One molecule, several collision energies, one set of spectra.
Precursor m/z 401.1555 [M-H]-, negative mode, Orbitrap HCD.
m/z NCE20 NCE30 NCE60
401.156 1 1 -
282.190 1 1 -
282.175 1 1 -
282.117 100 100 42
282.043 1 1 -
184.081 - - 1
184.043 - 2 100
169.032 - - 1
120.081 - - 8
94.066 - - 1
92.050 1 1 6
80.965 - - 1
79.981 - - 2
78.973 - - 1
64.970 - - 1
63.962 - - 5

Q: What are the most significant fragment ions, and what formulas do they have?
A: 282.117 C14H20NO3S-
Q: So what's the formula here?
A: C21H26N2O4S
Q: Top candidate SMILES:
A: Cc1ccc(C)c(S(=O)(=O)NC2CCCC(OC(=O)Nc3ccccc3)C2)c1
